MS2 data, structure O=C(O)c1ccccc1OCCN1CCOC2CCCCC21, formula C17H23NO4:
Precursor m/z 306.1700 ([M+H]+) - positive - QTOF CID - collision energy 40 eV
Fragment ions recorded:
m/e, Abund %, label
70.066, 17, C4H8N+
81.070, 5, C6H9+
100.076, 10, C5H10NO+
121.029, 15, C7H5O2+
138.129, 7, C9H16N+
168.139, 100, C10H18NO+
190.087, 54, C11H12NO2+
306.170, 5, C17H24NO4+
